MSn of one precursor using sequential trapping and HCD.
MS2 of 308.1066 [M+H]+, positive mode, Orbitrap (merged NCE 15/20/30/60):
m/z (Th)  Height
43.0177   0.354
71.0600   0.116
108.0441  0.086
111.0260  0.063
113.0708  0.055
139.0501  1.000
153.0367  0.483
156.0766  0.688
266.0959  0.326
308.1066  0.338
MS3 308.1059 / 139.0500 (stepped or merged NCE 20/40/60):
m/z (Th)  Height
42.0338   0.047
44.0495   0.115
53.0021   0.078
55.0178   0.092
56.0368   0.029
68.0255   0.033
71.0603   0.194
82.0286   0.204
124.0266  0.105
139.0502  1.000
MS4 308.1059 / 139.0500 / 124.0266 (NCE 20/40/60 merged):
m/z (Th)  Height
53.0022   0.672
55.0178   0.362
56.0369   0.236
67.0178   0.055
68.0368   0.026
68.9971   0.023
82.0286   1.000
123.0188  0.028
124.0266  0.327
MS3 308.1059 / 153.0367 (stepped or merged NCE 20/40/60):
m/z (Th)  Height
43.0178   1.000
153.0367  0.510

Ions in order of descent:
C14H18N3O3S+, minus C8H11NOS gives C6H7N2O2+, minus CH3 gives C5H4N2O2+
C14H18N3O3S+, minus C6H9N3O2 gives C8H9OS+
FORMULA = C14H17N3O3S
SMILES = COc1nn(C)cc1C(=O)NCCc1ccc(C(C)=O)s1
NAME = N-(2-(5-acetylthiophen-2-yl)ethyl)-3-methoxy-1-methyl-1H-pyrazole-4-carboxamide
